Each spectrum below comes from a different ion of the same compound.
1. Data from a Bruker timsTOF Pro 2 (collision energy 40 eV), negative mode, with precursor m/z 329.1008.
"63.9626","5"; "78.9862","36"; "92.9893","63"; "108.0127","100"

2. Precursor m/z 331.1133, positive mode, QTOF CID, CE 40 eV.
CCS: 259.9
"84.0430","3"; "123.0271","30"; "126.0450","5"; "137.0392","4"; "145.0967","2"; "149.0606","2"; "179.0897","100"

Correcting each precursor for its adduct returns 330.1081 from 329.1008 as [M-H]-, 330.1060 from 331.1133 as [M+H]+.
{"formula": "C14H22N2O3S2", "fragments": "from the [M+H]+ precursor, 179.0897 C11H15S+; 123.0271 C7H7S+", "smiles": "CNS(=O)(=O)CC(=O)NCc1cc2c(s1)CCC(C)(C)C2", "name": "N-[(5,5-dimethyl-4,5,6,7-tetrahydro-1-benzothiophen-2-yl)methyl]-2-(methylsulfamoyl)acetamide"}
